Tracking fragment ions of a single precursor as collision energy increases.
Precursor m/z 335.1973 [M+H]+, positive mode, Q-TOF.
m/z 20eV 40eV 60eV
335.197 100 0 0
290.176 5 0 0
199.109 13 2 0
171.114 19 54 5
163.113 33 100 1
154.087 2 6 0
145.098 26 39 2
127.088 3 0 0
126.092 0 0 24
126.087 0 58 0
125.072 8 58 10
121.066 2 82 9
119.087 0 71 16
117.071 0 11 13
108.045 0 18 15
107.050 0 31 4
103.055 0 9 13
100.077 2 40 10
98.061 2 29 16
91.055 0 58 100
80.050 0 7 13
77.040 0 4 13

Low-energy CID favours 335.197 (C18H27N2O4+), whereas high-energy CID favours 91.055 (C7H7+).
Fragment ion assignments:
199.109 C9H15N2O3+, 171.114 C8H15N2O2+, 163.113 C11H15O+, 145.098 C6H13N2O2+, 126.092 C7H12NO+, 125.072 C6H9N2O+, 121.066 C8H9O+, 119.087 C9H11+
Neutral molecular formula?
C18H26N2O4
Output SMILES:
CC(Oc1cccc(C(C)C)c1)C(=O)N1CCC(O)(C(N)=O)CC1
